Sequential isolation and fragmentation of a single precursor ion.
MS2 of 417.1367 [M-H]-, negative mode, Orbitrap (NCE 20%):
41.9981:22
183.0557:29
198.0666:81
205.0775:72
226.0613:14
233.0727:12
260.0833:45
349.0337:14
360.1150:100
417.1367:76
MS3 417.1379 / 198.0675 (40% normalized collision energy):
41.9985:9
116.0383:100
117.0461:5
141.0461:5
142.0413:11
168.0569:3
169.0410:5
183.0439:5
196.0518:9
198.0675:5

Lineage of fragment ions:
C23H18FN4O3-, minus C12H10FNO2 gives C11H8N3O-
Formula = C23H19FN4O3
Smiles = c1c(C(=O)NCC#C)cccc1-c1noc(C2CC(=O)N(C)C2c2ccc(F)cc2)n1
